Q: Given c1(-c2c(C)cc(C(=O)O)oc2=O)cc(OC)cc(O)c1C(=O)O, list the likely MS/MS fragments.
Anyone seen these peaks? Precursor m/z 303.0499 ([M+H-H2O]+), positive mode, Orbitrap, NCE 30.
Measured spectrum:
strong (>30%): 231.0653 [C13H11O4+] 257.0444 [C14H9O5+]
medium (5-30%): 203.0703 [C12H11O3+] 259.0600 [C14H11O5+] 303.0503 [C15H11O7+]
weak (<5%): 219.0649 [C12H11O4+] 275.0550 [C14H11O6+]
